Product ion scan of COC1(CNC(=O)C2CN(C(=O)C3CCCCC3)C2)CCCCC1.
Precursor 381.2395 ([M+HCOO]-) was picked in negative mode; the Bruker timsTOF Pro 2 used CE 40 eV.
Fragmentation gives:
[335.234, 100] <C19H31N2O3->
[303.208, 5] <C18H27N2O2->
[225.164, 2]
[166.124, 25] <C10H16NO->
[164.107, 54] <C10H14NO->
[126.092, 10] <C7H12NO->
